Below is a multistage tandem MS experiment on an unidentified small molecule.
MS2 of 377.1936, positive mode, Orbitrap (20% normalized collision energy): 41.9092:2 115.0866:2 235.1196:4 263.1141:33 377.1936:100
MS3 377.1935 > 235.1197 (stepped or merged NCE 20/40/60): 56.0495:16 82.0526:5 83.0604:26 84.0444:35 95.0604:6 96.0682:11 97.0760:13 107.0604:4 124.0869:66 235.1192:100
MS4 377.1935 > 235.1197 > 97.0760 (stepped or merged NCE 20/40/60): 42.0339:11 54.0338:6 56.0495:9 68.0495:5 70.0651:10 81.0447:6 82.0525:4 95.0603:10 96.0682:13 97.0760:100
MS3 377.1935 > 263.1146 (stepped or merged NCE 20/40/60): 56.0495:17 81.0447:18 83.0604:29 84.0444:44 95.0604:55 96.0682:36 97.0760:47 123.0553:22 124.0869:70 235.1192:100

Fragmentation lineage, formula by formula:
C17H25N6O4+ -(C6H10N2O2)-> C11H15N4O2+ -(C6H6N2O2)-> C5H9N2+
C17H25N6O4+ -(C5H10N2O)-> C12H15N4O3+
adduct: [M+H]+
formula: C17H24N6O4
smiles: Cn1cncc1CC(NC(=O)C1CCC(=O)N1)C(=O)N1CCCC1C(N)=O
